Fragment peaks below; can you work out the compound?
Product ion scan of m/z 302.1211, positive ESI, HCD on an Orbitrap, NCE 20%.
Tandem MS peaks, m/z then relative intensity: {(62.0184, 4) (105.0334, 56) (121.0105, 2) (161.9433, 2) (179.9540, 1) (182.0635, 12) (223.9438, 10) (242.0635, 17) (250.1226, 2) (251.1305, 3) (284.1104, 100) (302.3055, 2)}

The [M+H]+ assignment implies a neutral mass of 302.1211 - 1.0073 = 301.1138 Da.
18 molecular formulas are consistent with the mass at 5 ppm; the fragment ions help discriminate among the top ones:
C8H21FN5O2PS +0.2 ppm, 66%
C9H21ClFN5OS -0.4 ppm, 60%
C17H19NO2S +0.6 ppm, 94%
C9H15N7O5 +1.2 ppm, 88%
C7H17F2N7O2S +1.9 ppm, 66%
Discriminating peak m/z 121.0105: C17H19NO2S explains as C7H5S+; C9H15N7O5 has no candidate.
Top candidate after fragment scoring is C17H19NO2S at +0.6 ppm with RDBE 9.
Annotated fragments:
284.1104 C17H18NOS+, loss of water (H2O)
242.0635 C14H12NOS+, loss of C3H8O
182.0635 C9H12NOS+, loss of C8H8O
105.0334 C7H5O+, loss of C10H15NOS; benzoyl
Correct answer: CC(C)n1cccc(C(O)CC(=O)c2ccccc2)c1=S with formula C17H19NO2S
Stereo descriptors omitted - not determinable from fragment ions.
